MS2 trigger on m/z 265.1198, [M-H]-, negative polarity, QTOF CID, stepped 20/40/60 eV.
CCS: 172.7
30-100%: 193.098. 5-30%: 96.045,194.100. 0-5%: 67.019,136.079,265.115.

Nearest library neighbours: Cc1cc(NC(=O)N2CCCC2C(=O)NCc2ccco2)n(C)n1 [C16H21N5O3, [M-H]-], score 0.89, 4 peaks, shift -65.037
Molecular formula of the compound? C13H18N2O4
Which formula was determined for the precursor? C13H17N2O4-
Annotate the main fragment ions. 193.098 C10H13N2O2-; 96.045 C5H6NO-
Substructures: carboxylic acid, amide
Common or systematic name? 3-[N-(cyclopropylmethyl)-1-(3,5-dimethyl-1,2-oxazol-4-yl)formamido]propanoic acid
Report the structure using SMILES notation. Cc1noc(C)c1C(=O)N(CCC(=O)O)CC1CC1
